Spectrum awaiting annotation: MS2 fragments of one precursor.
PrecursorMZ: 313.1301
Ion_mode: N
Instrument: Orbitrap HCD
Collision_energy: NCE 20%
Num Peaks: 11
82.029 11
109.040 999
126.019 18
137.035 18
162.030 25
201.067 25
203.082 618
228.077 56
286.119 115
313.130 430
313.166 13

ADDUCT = [M-H]-
FORMULA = C16H18N4O3
GROUPS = amide; pyridine; piperidine
SMILES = O=C(c1cncc(O)c1)N1CCCCC1c1noc(C2CC2)n1
